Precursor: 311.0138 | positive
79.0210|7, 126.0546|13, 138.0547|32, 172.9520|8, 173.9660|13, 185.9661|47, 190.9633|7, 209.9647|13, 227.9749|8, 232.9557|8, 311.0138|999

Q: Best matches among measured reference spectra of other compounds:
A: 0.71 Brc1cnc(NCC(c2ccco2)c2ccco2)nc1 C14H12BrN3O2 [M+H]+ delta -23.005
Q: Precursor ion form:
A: [M+H]+
Q: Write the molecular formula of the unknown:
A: C11H11BrN4O2
Q: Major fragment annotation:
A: 185.9661 C5H5BrN3+, 138.0547 C7H8NO2+
Q: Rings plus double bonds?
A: 8
Q: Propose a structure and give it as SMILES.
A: CN1C(=O)C2CN(c3ncc(Br)cn3)CC2C1=O
Q: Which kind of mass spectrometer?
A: Orbitrap ID-X
Q: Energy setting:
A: 20% (normalized)
